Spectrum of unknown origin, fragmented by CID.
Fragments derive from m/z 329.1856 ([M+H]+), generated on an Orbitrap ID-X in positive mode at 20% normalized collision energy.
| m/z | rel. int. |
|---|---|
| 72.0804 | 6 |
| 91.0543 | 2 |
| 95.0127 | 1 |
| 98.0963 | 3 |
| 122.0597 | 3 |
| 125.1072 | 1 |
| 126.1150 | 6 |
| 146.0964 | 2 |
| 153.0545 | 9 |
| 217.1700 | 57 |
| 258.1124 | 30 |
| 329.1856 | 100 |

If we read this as [M+H]+, the neutral should be 329.1856 - 1.0073 = 328.1783 Da.
A 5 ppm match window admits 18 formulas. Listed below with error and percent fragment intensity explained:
C17H26F2N2S -0.5 ppm, 96%
C19H24N2O3 -1.1 ppm, 100%
C11H26ClFN6O2 -2.0 ppm, 91%
The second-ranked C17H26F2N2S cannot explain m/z 122.0597, whereas C19H24N2O3 assigns it as C7H8NO+.
C19H24N2O3 is favoured by the fragmentation data (-1.1 ppm; RDBE 9).
My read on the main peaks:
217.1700 C14H21N2+, loss of C5H4O3
153.0545 C8H9O3+, loss of C11H16N2
126.1150 C7H14N2+, loss of C12H11O3
122.0597 C7H8NO+, loss of C12H17NO2
98.0963 C6H12N+, loss of C13H13NO3
72.0804 C4H10N+, loss of C15H15NO3
These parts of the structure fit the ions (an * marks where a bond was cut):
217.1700 *C(C)CN1CCN(Cc2ccccc2)CC1
153.0545 *CC(C)OC(=O)c1ccco1
126.1150 *C(C)CN1CCN(*)CC1
Structure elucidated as CC(CN1CCN(Cc2ccccc2)CC1)OC(=O)c1ccco1; its formula is C19H24N2O3.
